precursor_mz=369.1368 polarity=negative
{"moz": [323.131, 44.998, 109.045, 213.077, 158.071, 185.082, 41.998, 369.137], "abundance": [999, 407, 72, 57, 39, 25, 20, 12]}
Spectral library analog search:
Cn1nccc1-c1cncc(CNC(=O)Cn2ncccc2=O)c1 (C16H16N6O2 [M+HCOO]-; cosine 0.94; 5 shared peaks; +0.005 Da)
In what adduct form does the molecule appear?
[M+HCOO]-
Neutral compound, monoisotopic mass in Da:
324.1386
Best-fit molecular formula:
C18H17FN4O
Compound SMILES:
Cn1nccc1-c1cncc(CNC(=O)Cc2ccc(F)cc2)c1
Instrument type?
Orbitrap ID-X
Energy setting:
stepped or merged NCE 15/20/60
